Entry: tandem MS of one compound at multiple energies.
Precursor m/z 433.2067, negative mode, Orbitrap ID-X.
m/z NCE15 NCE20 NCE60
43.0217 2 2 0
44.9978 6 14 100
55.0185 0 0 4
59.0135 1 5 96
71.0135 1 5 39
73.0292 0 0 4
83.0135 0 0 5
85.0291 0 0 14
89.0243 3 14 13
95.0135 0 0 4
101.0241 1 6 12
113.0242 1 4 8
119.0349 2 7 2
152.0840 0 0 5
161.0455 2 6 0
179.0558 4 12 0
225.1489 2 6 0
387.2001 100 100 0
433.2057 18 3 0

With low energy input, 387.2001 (C19H31O8-) is the prominent product ion; with high energy input, 44.9978 (CHO2-) is.
What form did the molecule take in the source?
[M+HCOO]-
Which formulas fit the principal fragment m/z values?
387.2001 C19H31O8-; 179.0558 C6H11O6-; 101.0241 C4H5O3-; 89.0243 C3H5O3-; 85.0291 C4H5O2-; 71.0135 C3H3O2-; 59.0135 C2H3O2-; 44.9978 CHO2-
Elemental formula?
C19H32O8
Which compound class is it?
Fatty Acyls / Fatty acyl glycosides
SMILES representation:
C1(CO)OC(OC(C)CCC2(O)C(C)=CC(=O)CC2(C)C)C(O)C(O)C1O
Name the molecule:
icariside B5
